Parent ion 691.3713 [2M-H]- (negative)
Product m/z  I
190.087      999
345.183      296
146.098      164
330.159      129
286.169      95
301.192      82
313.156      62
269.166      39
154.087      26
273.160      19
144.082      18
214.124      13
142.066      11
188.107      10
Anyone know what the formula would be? C19H26N2O4
Interpreted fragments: 345.183 C19H25N2O4-; 190.087 C11H12NO2-; 146.098 C10H12N-
Q: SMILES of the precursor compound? CON1CCC(CC(=O)N2CCC(CC(=O)O)c3ccccc32)CC1
Instrument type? Bruker timsTOF Pro 2
Which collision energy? 60 eV
Collision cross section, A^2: 262.2
